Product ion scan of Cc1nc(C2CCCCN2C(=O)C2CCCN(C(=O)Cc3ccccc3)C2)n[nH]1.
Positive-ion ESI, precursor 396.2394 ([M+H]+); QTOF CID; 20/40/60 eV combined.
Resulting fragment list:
396.2400 100
84.0813 52
112.0762 46
167.1295 41
84.0561 16
278.1979 12
230.1180 11
91.0547 8
202.1231 8
150.1029 6
Collision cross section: 189.4
